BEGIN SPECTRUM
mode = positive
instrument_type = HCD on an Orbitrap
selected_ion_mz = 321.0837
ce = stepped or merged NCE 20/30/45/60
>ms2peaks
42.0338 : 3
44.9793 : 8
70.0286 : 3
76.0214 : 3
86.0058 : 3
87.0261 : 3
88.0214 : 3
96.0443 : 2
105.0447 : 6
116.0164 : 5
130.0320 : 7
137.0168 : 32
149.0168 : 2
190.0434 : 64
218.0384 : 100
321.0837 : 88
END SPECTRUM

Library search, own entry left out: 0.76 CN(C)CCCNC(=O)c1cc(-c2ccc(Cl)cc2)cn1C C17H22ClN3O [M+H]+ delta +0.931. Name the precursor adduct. [M+H]+. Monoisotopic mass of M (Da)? 320.0766. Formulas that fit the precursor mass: C14H16N4OS2 (-0.4 ppm), C9H20O10S (-4.0 ppm), C10H16ClF3N2O4 (+4.2 ppm); 43 CHNOPSFCl formulas within 5 ppm. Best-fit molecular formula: C14H16N4OS2. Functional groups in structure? amide; thioether; pyridine; thiazole. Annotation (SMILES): Cc1nc(Nc2ccccn2)sc1C(=O)N1CCSCC1. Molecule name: N-[4-METHYL-5-(THIOMORPHOLINE-4-CARBONYL)-1,3-THIAZOL-2-YL]PYRIDIN-2-AMINE.
